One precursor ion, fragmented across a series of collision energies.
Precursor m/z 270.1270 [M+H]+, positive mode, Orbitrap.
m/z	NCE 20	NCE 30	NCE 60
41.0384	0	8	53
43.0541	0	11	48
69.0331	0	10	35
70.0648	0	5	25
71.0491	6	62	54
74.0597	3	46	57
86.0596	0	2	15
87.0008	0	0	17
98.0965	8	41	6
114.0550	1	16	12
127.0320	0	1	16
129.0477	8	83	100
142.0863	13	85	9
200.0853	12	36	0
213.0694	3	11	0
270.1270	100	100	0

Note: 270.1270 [C12H20N3O2S+] is the top peak at low CE, replaced by 129.0477 [C5H9N2S+] once the energy is high.
1. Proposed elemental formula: C12H19N3O2S
2. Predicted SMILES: CCN(C(=O)c1nnc(C(C)C)s1)C1CCOC1
